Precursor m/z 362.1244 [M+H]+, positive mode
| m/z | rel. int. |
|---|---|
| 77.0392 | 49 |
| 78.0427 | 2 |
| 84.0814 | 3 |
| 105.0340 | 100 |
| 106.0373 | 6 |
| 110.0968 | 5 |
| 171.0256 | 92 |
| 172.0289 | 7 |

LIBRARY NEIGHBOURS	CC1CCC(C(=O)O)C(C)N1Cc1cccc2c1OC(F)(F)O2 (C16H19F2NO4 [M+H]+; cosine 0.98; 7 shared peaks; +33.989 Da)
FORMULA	C16H21F2NO4S
FRAGMENTS	171.0256 C8H5F2O2+, 110.0968 C7H12N+, 105.0340 C7H5O+
SMILES	CS(=O)(=O)CCC1CCCCN1Cc1cccc2c1OC(F)(F)O2
INSTRUMENT	Bruker timsTOF Pro 2
COLLISION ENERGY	60 eV
CCS	175.0
